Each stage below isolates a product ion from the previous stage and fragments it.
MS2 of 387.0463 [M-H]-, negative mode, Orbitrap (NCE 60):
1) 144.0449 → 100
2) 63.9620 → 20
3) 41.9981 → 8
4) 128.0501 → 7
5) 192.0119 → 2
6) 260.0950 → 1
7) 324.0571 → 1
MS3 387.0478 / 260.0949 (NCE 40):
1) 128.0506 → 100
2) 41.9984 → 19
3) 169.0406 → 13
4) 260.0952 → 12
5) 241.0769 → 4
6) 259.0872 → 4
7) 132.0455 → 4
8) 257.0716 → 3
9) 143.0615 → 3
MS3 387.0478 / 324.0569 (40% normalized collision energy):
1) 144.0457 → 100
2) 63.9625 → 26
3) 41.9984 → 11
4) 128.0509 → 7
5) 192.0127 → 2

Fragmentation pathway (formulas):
C18H15N2O4S2-, minus CH3OS gives C17H12N2O3S-
Q: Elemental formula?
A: C18H16N2O4S2
Q: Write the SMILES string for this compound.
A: C[S+]([O-])Cc1cccc(C(=O)NS(=O)(=O)c2cccc3ncccc23)c1
